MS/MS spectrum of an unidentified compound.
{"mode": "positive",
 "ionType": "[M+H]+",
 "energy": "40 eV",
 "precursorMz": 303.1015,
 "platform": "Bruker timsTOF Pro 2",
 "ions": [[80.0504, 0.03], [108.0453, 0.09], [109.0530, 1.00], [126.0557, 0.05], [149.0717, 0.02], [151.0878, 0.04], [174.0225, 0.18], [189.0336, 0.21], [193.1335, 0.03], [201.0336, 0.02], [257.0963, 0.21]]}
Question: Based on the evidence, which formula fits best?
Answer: C12H18N2O5S
Question: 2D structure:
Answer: COc1cncc(S(=O)(=O)NC(CC(C)C)C(=O)O)c1
